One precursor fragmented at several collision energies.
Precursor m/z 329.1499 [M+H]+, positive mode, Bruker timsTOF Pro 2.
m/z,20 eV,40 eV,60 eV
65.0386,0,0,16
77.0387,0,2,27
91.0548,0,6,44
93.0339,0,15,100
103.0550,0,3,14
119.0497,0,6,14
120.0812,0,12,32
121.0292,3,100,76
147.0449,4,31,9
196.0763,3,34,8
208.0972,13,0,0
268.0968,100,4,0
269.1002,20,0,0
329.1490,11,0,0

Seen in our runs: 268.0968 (C16H14NO3+) tops the low-energy scan, 93.0339 (C6H5O+) tops the high-energy scan.
{"fragments": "268.0968 C16H14NO3+; 208.0972 C11H14NO3+; 196.0763 C13H10NO+; 147.0449 C9H7O2+; 121.0292 C7H5O2+; 120.0812 C8H10N+; 119.0497 C8H7O+; 103.0550 C8H7+", "formula": "C18H20N2O4", "smiles": "CC(Oc1cccc(C(=O)NCCO)c1)C(=O)Nc1ccccc1"}
